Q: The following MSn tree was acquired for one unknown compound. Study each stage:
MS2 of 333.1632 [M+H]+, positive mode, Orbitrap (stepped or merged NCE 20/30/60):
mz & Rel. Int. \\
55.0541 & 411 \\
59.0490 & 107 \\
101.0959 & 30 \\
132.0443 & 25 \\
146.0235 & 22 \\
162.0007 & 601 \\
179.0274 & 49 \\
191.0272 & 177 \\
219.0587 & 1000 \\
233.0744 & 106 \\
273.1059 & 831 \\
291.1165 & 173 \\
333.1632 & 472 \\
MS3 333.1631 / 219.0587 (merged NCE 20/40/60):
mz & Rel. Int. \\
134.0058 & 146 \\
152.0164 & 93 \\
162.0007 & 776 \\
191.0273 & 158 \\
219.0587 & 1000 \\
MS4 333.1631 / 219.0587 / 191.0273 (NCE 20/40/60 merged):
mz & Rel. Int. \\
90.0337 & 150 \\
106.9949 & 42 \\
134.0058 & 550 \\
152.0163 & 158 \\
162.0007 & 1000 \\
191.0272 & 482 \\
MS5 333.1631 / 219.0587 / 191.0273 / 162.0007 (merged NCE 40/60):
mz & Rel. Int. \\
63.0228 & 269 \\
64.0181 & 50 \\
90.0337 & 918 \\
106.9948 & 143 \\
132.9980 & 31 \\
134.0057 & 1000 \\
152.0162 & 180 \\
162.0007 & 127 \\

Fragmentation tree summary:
C18H25N2O2S+, minus C7H14O gives C11H11N2OS+, minus C2H4 gives C9H7N2OS+, minus CH3N gives C8H4NOS+
1. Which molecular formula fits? C18H24N2O2S
2. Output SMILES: CC(C)OCCCn1c(SCC2CC2)nc2ccccc2c1=O
